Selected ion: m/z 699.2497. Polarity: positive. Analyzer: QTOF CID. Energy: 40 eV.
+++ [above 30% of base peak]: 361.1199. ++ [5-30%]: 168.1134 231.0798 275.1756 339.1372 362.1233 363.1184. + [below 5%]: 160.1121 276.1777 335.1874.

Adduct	[2M+Na]+
Neutral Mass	338.1300
Formula	C16H22N2O4S
Fragments	231.0798 C9H15N2O3S+
Smiles	O=C(C1CCCN1S(=O)(=O)Cc1ccccc1)N1CCOCC1
